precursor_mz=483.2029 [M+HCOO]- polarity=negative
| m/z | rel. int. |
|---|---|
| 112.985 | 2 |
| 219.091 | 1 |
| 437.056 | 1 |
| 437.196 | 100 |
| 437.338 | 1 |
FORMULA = C27H26N4O2
GROUPS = amide, methoxy, benzene ring, indole, imidazole
SMILES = COCCn1cc(C(=O)NC(Cc2ccccc2)c2nc3ccccc3[nH]2)c2ccccc21
INSTRUMENT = Orbitrap ID-X
COLLISION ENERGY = NCE 15
